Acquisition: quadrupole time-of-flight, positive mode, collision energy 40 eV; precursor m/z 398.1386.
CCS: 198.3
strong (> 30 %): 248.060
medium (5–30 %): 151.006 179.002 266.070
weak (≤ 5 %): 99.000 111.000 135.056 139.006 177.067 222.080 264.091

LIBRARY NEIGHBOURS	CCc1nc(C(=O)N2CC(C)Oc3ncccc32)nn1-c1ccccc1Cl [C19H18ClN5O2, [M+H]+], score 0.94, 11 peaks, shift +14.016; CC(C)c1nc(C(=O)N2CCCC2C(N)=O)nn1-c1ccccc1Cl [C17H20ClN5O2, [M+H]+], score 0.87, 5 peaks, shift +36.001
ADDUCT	[M+H]+
NEUTRAL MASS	397.1306
FORMULA	C20H20ClN5O2
PRECURSOR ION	C20H21ClN5O2+
FRAGMENTS	248.060 C12H11ClN3O+; 222.080 C11H13ClN3+; 111.000 C6H4Cl+
SMILES	CCCc1nc(C(=O)N2CCOc3ncc(C)cc32)nn1-c1ccccc1Cl
NAME	1-(2-chlorophenyl)-3-{7-methyl-1H,2H,3H-pyrido[2,3-b][1,4]oxazine-1-carbonyl}-5-propyl-1H-1,2,4-triazole
